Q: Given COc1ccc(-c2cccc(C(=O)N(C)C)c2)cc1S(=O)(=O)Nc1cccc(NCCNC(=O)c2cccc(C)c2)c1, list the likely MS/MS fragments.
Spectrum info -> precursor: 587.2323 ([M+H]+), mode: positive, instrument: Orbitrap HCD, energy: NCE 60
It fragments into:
<p m="162.091" h="100"/> "C10H12NO+",<p m="119.049" h="76"/> "C8H7O+",<p m="134.084" h="60"/> "C8H10N2+",<p m="133.076" h="54"/> "C8H9N2+",<p m="121.076" h="40"/> "C7H9N2+",<p m="91.054" h="14"/> "C7H7+",<p m="109.064" h="11"/> "C7H9O+",<p m="251.118" h="4"/> "C16H15N2O+"
